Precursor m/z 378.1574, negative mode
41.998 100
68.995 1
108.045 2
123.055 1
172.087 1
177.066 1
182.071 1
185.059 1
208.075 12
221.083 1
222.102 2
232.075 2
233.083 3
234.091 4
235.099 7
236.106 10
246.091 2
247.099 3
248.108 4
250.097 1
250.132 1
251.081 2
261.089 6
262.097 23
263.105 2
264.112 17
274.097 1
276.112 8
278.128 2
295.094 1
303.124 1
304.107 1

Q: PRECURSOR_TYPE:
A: [M-H]-
Q: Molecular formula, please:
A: C20H21N5O3
Q: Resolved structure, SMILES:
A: c1(C)cccc(-c2cc3n(CC(=O)NC(=O)NC)c4c(c(=O)n3n2)CCC4)c1
Q: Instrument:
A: Orbitrap ID-X
Q: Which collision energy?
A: NCE 60
